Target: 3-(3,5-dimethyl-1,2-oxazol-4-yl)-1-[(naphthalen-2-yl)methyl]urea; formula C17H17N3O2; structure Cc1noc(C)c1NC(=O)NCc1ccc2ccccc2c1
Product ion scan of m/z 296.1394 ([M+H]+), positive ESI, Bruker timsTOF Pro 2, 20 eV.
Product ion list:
72.046	3
85.041	13
86.061	10
96.045	18
113.072	38
127.051	3
139.051	4
141.071	100
296.139	6
CCS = 170.3
